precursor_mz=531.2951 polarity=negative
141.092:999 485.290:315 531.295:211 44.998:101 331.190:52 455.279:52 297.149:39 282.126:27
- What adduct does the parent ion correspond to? [M+HCOO]-
- Neutral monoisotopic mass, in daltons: 486.2981
- what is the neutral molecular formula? C29H42O6
- Fragment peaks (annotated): 485.290 C29H41O6-, 141.092 C8H13O2-, 44.998 CHO2-
- Functional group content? ester; ketone; alcohol; steroid-type tetracycle
- Which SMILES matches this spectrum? CC12CCC(=O)C=C1CCC1C2C(O)CC2(C)C1CCC2(O)C(=O)COC(=O)CCC1CCCC1
- What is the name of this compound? Hydrocortisone cypionate
- MS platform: Orbitrap ID-X
- Collision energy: stepped or merged NCE 15/20/60
